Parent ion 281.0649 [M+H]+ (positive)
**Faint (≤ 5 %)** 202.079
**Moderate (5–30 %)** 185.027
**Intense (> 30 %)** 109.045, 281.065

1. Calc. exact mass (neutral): 280.0569
2. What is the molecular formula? C14H13FO3S
3. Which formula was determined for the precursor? C14H14FO3S+
4. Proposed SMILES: CS(=O)(=O)c1ccc(OCc2cccc(F)c2)cc1
5. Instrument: Bruker timsTOF Pro 2
6. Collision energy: 20 eV
7. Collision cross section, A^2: 166.8
